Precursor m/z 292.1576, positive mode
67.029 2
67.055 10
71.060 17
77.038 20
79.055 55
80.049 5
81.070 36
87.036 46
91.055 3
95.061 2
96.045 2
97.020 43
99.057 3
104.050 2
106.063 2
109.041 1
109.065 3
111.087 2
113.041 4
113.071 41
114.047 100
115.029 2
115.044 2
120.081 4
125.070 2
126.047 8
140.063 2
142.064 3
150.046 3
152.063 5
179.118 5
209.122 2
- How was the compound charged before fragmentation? [M+H]+
- Empirical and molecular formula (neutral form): C14H18FN5O
- Functional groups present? pyrimidine; aryl fluoride
- Please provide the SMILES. CCc1nnc(CC2CCC(Nc3ncc(F)cn3)C2)o1
- Which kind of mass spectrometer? Bruker timsTOF Pro 2
- Energy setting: 60 eV
- CCS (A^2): 164.6
